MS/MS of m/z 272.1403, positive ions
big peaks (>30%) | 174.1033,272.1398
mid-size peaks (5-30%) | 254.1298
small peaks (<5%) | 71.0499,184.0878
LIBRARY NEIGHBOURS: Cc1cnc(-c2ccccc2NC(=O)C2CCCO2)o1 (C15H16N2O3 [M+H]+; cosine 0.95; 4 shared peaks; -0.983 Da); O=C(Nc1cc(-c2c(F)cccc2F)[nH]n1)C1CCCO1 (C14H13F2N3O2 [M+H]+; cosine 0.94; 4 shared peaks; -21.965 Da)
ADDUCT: [M+H]+
FORMULA: C15H17N3O2
NEUTRAL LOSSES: H2O (water) to 254.1298
SMILES: Cc1ccccc1-c1cc(NC(=O)C2CCCO2)[nH]n1
INSTRUMENT: Bruker timsTOF Pro 2
COLLISION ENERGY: 20 eV
